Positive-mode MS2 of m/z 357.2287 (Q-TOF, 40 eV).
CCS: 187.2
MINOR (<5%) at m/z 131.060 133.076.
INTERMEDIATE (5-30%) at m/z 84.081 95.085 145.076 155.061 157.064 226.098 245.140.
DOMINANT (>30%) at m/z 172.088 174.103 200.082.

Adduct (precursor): [M+H]+
Monoisotopic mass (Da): 356.2212
Formulas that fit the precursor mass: C20H28N4O2 (+0.6 ppm), C15H31F3N4S (-2.0 ppm), C17H29FN4O3 (-2.7 ppm), C13H25FN10O (+4.9 ppm); 33 CHNOPSFCl formulas within 10 ppm
Molecular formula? C20H28N4O2
Fragmentation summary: 200.082 C11H10N3O+; 174.103 C10H12N3+; 172.088 C10H10N3+
Suggested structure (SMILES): CCN(C(=O)c1cccc(Nc2cnn(C)c2)c1)C1CCOC(C)(C)C1
Annotated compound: N-(2,2-dimethyloxan-4-yl)-N-ethyl-3-[(1-methyl-1H-pyrazol-4-yl)amino]benzamide
